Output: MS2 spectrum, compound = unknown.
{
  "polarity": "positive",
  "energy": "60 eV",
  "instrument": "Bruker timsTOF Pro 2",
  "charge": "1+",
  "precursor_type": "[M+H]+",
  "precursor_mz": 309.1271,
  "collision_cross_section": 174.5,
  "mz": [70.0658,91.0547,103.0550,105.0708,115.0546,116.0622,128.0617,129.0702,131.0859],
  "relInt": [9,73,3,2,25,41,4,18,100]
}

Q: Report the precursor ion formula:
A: C15H21N2O3S+
Q: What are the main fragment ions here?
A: 131.0859 C10H11+, 129.0702 C10H9+, 128.0617 C10H8+, 116.0622 C9H8+, 115.0546 C9H7+, 103.0550 C8H7+, 91.0547 C7H7+, 70.0658 C4H8N+
Q: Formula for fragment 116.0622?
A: C9H8+
Q: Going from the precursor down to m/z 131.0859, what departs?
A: C5H10N2O3S
Q: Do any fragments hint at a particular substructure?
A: 91.0547 = benzyl/tropylium, 70.0658 = pyrrolinium (proline/pyrrolidine immonium)
Q: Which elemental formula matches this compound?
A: C15H20N2O3S
Q: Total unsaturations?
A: 7
Q: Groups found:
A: amide; sulfonamide; benzene ring; pyrrolidine
Q: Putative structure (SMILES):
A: NS(=O)(=O)C1CCN(C(=O)Cc2ccc3c(c2)CCC3)C1
